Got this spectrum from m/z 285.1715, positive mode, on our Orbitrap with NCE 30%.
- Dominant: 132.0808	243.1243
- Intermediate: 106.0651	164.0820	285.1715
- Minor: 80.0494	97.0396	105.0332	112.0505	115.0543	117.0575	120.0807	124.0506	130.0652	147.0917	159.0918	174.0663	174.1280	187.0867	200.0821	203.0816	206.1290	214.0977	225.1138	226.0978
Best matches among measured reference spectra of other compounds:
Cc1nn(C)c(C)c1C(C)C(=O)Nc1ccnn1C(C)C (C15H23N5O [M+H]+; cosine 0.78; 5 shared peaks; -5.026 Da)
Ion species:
[M+H]+
Monoisotopic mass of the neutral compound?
284.1637
Possible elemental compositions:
C16H20N4O (+1.8 ppm), C13H21FN4O2 (-2.2 ppm), C12H25FO6 (+2.5 ppm); 8 CHNOPSFCl formulas within 5 ppm
Which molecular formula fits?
C16H20N4O
Notes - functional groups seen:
pyridine, pyrrolidine
Give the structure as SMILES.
CC(C)Oc1nccnc1N1CCCC1c1cccnc1
